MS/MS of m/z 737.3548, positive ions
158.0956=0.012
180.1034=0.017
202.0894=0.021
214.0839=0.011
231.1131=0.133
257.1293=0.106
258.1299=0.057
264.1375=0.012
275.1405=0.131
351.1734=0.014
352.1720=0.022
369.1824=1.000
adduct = [2M+H]+
formula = C21H24N2O4
fragments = 369.1824 C21H25N2O4+, 275.1405 C15H19N2O3+, 257.1293 C15H17N2O2+, 231.1131 C13H15N2O2+
smiles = O=C1OCCN1c1cccc2c1CCN(CC(O)COc1ccccc1)C2
instrument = Bruker timsTOF Pro 2
collision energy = 60 eV
ccs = 264.3
